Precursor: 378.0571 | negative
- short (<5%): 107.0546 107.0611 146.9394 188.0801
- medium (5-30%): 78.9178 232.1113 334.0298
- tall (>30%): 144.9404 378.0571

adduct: [M-H]-
neutral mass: 379.0644
formula: C15H18BrN5O2
groups: amide, pyrazole, aryl bromide
smiles: CC1Cc2c(C(=O)N3CC(n4cc(Br)cn4)C3)n[nH]c2C(C)O1
instrument: Bruker timsTOF Pro 2
collision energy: 20/40/60 eV combined
ccs: 198.8
